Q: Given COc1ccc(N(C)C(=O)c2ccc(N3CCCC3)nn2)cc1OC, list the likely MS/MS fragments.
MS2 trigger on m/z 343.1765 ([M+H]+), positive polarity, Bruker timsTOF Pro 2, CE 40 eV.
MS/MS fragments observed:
77.0396|5% [C6H5+] / 78.0353|3% / 81.0457|6% [C4H5N2+] / 91.0550|3% [C7H7+] / 92.0506|3% / 94.0657|4% / 104.0501|5% [C7H6N+] / 119.0611|3% [C7H7N2+] / 120.0814|65% [C8H10N+] / 131.0611|19% [C8H7N2+] / 148.0765|73% [C9H10NO+] / 166.0870|16% [C9H12NO2+] / 176.0826|100% [C9H10N3O+] / 343.1772|4% [C18H23N4O3+]
